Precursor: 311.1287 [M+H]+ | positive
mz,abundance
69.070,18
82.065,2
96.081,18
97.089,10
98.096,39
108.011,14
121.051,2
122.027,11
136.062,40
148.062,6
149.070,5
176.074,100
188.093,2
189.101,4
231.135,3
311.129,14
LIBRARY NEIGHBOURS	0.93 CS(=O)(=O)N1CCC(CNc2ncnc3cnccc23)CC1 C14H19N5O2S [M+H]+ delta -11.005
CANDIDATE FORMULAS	C10H12F2N10 (-0.1 ppm), C12H18N6O2S (+0.7 ppm), C13H20F2O6 (-4.4 ppm), C9H16F6N4O (-4.5 ppm); 20 CHNOPSFCl formulas within 5 ppm
FORMULA	C12H18N6O2S
FRAGMENTS	176.074 C7H14NO2S+; 136.062 C5H6N5+; 122.027 C3H8NO2S+; 108.011 C2H6NO2S+; 98.096 C6H12N+; 97.089 C6H11N+; 96.081 C6H10N+; 69.070 C5H9+
SMILES	CS(=O)(=O)N1CCC(CNc2ncnc3[nH]ncc23)CC1
INSTRUMENT	Orbitrap ID-X
COLLISION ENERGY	45% (normalized)
